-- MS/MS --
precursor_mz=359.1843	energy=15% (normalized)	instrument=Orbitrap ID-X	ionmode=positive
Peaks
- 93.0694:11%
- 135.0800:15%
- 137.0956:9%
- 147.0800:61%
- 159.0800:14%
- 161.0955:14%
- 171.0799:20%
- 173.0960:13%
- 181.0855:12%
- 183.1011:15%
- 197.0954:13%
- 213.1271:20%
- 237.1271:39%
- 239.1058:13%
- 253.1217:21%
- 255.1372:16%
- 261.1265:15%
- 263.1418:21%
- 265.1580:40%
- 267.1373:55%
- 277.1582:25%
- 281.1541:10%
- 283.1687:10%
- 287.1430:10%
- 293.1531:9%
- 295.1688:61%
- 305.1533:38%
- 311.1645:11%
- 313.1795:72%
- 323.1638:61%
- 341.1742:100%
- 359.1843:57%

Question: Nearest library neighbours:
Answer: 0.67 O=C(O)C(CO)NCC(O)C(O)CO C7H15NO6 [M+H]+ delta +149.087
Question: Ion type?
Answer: [M+H]+
Question: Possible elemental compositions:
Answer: C21H26O5 (-2.8 ppm), C16H30Cl2F2N2 (+4.5 ppm), C17H22N6O3 (+4.7 ppm); 29 CHNOPSFCl formulas within 5 ppm
Question: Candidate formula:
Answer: C21H26O5
Question: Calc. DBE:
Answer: 9
Question: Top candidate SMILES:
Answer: CC12C=CC(=O)C=C1CCC1C2C(=O)CC2(C)C1CCC2(O)C(=O)CO
Question: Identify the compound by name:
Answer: prednisone
